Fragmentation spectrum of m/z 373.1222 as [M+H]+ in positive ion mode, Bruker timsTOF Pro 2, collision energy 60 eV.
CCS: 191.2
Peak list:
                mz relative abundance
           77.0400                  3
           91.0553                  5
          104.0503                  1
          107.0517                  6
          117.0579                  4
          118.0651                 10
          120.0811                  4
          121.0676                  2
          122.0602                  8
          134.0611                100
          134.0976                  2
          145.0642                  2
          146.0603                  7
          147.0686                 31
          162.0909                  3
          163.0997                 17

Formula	C19H20N2O4S
Smiles	Cc1ccc2c(c1)N(S(=O)(=O)c1ccc3c(c1)CC(=O)N3C)CC(C)O2
Name	5-[(2,6-dimethyl-3,4-dihydro-2H-1,4-benzoxazin-4-yl)sulfonyl]-1-methyl-2,3-dihydro-1H-indol-2-one
